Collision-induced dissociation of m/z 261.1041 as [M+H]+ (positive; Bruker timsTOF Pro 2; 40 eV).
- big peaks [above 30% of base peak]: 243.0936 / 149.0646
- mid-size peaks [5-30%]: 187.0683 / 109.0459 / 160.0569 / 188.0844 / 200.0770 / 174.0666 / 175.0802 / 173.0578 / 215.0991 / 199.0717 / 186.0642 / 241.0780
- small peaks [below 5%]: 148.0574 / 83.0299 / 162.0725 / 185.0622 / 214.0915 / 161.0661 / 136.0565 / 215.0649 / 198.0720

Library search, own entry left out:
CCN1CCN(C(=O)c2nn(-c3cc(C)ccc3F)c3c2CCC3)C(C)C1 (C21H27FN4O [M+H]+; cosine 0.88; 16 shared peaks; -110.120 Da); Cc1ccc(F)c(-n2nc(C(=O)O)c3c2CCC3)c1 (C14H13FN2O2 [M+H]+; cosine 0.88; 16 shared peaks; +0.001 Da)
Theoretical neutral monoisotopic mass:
260.0961
Q: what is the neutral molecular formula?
C14H13FN2O2
Peak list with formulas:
243.0936 C14H12FN2O+; 187.0683 C11H8FN2+; 109.0459 C7H6F+
Q: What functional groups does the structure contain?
carboxylic acid, benzene ring, pyrazole, aryl fluoride
Canonical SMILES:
Cc1cc(F)cc(-n2nc(C(=O)O)c3c2CCC3)c1
